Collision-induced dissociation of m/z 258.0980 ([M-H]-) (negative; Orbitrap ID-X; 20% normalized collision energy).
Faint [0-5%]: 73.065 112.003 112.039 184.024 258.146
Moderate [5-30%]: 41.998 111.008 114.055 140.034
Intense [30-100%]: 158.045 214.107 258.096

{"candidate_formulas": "C9H19F2NO3S (-0.4 ppm), C11H17NO6 (-1.2 ppm), C9H17ClF3N3 (-4.0 ppm); 9 CHNOPSFCl formulas within 5 ppm", "formula": "C11H17NO6", "fragments": "214.107 C10H16NO4-; 158.045 C6H8NO4-; 140.034 C6H6NO3-; 114.055 C5H8NO2-; 111.008 C5H3O3-", "diagnostic_ions": "41.998 = cyanate", "smiles": "C1(C(=O)O)CCN(C(=O)OC(C)(C)C)C1C(=O)O"}
